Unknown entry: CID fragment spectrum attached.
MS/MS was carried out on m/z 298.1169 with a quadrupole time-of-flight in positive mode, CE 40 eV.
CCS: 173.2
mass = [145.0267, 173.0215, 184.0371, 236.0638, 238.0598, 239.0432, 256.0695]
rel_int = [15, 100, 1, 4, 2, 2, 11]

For [M+H]+ the neutral molecule weighs 298.1169 - 1.0073 = 297.1096.
33 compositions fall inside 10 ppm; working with C14H14F3N3O (+2.4 ppm; RDBE 8).
Sub-formulas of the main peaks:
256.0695 C11H9F3N3O+, loss of propene (C3H6)
236.0638 C11H8F2N3O+, loss of C3H7F
173.0215 C8H4F3O+, loss of C6H11N3
145.0267 C7H4F3+, loss of C7H11N3O
Bond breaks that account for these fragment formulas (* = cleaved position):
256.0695 *n1cc(NC(=O)c2cccc(C(F)(F)F)c2)cn1
173.0215 *C(=O)c1cccc(C(F)(F)F)c1
145.0267 *c1cccc(C(F)(F)F)c1
It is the C14H14F3N3O compound drawn as CC(C)n1cc(NC(=O)c2cccc(C(F)(F)F)c2)cn1.
